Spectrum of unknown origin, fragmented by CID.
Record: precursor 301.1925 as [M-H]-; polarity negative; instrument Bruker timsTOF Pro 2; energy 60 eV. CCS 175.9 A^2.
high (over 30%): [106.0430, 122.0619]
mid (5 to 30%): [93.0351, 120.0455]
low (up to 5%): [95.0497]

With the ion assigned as [M-H]-, the free molecule has mass 301.1925 + 1.0073 = 302.1998.
Of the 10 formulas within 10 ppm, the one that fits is C18H26N2O2 (+1.2 ppm, RDBE 7).
Fragment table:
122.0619 C7H8NO-, loss of C11H17NO
120.0455 C7H6NO-, loss of C11H19NO
106.0430 C7H6O-, loss of C11H19N2O
93.0351 C6H5O-, loss of C12H20N2O
Annotated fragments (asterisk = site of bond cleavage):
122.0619 *NCc1cccc(O)c1
120.0455 *NCc1cccc(O)c1
106.0430 *Cc1cccc(O)c1
93.0351 *c1cccc(O)c1
So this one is 1-[(3-hydroxyphenyl)methyl]-3-{1,7,7-trimethylbicyclo[2.2.1]heptan-2-yl}urea, C18H26N2O2, with SMILES CC1(C)C2CCC1(C)C(NC(=O)NCc1cccc(O)c1)C2.
Stereochemical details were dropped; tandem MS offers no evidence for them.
